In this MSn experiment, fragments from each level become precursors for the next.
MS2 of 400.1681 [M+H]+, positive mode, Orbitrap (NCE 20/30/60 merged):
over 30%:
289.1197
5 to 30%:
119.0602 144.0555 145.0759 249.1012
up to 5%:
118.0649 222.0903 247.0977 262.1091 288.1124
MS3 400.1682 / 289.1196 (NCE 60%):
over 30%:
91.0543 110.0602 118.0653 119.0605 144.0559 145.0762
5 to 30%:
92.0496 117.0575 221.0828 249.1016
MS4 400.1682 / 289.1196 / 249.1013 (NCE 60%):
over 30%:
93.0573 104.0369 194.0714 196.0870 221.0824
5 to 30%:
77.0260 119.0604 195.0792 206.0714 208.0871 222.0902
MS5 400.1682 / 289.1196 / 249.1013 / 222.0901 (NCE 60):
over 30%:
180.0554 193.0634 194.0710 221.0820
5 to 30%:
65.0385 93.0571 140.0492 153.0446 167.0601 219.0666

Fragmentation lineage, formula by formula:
C22H19FN7+, minus C6H6FN gives C16H13N6+, minus C2H2N gives C14H11N5+, minus CHN gives C13H10N4+
What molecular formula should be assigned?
C22H18FN7
So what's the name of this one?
vactosertib
Inferred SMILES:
c1cccc(NCc2nc(-c3ccc4ncnn4c3)c(-c3cccc(C)n3)[nH]2)c1F
